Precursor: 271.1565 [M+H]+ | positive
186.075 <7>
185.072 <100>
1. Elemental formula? C15H18N4O
2. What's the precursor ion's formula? C15H19N4O+
3. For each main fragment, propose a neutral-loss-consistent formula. 185.072 C11H9N2O+
4. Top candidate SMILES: Cn1ncc(C(=O)N2CCNCC2)c1-c1ccccc1
5. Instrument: Bruker timsTOF Pro 2
6. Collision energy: 20 eV
